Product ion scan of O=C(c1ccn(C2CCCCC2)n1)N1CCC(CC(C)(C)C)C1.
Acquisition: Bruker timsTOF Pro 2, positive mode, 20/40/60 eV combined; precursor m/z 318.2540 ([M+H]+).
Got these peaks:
       mz   rel_int     label
-----------------------------
 318.2548        11 C19H32N3O+
 236.1765       100 C13H22N3O+
 142.1596        19   C9H20N+
 124.0510         4  C5H6N3O+
  95.0244        72  C4H3N2O+
